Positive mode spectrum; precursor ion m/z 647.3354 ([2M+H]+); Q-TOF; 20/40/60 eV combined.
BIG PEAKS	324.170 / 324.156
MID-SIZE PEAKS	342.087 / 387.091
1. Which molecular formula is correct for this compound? C19H21N3O2
2. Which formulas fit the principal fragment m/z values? 324.170 C19H22N3O2+
